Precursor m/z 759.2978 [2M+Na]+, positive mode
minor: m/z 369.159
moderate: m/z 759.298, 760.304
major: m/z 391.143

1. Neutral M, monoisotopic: 368.1536
2. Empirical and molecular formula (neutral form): C21H21FN2O3
3. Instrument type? Bruker timsTOF Pro 2
4. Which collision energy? 20 eV
5. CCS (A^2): 269.1
